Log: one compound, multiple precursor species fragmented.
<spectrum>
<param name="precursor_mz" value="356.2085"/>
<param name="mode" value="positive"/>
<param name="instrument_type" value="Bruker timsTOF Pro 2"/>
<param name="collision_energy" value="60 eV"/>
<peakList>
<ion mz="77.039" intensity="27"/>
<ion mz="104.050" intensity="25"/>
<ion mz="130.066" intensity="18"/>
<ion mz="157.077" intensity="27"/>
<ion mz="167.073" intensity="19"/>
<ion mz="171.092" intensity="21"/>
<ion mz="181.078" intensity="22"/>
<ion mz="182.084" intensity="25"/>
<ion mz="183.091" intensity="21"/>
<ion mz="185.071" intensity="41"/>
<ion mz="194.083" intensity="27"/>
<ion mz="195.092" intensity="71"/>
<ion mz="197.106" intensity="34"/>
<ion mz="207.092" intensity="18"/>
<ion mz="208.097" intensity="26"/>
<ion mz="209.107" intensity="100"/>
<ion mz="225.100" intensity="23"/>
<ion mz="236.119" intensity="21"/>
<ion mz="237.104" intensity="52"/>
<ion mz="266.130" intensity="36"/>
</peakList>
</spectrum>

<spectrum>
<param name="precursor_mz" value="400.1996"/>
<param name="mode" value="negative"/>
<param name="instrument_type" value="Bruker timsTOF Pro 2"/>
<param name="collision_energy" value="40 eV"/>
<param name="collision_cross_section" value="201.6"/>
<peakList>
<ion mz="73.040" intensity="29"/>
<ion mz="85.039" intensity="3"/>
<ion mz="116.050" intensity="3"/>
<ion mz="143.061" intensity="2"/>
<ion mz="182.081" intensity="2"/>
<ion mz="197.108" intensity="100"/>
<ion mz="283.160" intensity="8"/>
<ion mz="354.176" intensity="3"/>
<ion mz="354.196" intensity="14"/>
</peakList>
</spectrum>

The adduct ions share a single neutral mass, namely 355.2012 from 356.2085 as [M+H]+; 355.2014 from 400.1996 as [M+HCOO]-.
FORMULA: C19H25N5O2
FRAGMENTS: from the [M+H]+ precursor, 266.130 C16H16N3O+; 237.104 C15H13N2O+; 209.107 C14H13N2+; 195.092 C13H11N2+; 185.071 C11H9N2O+
SMILES: CCNC(=O)c1cn(-c2ccccc2)nc1C1CCCN(CC(N)=O)C1
NAME: 3-[1-(carbamoylmethyl)piperidin-3-yl]-N-ethyl-1-phenyl-1H-pyrazole-4-carboxamide
